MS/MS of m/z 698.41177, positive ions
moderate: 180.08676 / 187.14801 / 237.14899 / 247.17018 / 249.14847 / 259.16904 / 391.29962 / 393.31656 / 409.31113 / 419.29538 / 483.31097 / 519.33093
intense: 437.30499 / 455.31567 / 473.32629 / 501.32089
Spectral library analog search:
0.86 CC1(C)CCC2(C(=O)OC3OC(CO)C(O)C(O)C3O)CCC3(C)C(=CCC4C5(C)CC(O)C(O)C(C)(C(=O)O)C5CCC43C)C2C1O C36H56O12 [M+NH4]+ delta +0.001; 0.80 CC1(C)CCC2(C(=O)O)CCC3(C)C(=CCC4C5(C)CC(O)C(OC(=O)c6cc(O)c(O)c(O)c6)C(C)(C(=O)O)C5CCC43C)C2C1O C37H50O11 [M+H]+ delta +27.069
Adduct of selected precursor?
[M+NH4]+
What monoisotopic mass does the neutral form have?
680.3772
Molecular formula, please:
C36H56O12
What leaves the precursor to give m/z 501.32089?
C6H15NO6
Pathway, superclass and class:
Terpenoids / Triterpenoids
Which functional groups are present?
carboxylic acid, ester, alcohol, glycoside
Inferred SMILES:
CC1CCC2(C(=O)OC3OC(CO)C(O)C(O)C3O)CCC3(C)C(=CCC4C5(C)CC(O)C(O)C(C)(C(=O)O)C5CCC43C)C2C1(C)O
Which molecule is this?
Suavissimoside R1
Which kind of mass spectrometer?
Orbitrap ID-X
Which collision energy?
20% (normalized)
